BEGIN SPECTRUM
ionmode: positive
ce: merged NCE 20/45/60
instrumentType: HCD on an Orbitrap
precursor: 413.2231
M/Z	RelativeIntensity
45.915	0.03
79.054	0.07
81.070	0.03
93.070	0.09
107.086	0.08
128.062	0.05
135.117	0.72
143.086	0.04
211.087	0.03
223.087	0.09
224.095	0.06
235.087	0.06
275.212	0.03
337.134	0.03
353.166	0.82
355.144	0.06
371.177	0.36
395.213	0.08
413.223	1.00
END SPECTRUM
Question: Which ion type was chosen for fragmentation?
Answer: [M+H]+
Question: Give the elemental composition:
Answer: C27H28N2O2
Question: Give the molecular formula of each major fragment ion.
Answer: 395.213 C27H27N2O+, 371.177 C24H23N2O2+, 353.166 C24H21N2O+, 135.117 C10H15+, 93.070 C7H9+
Question: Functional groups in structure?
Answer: alcohol, benzene ring, imidazole
Question: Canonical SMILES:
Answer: CC(C)Oc1ccc(-n2cnc3cc(C=Cc4ccc(C(C)(C)O)cc4)ccc32)cc1
Question: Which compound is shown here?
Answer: (E)-LHF-535
